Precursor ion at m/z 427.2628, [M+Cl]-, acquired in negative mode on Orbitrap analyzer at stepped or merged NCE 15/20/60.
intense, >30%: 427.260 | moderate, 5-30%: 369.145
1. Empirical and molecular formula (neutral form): C24H40O4
2. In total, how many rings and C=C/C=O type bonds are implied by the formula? 5
